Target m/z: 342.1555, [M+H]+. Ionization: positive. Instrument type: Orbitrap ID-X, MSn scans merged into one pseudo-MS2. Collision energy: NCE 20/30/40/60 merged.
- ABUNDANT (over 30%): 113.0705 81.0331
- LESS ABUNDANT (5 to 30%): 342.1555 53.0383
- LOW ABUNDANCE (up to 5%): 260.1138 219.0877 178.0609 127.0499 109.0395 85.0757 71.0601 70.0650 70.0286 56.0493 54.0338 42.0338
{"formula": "C17H19N5O3", "smiles": "Cn1ccc(-c2cc(C(=O)N3CCN(Cc4ccco4)CC3)no2)n1"}
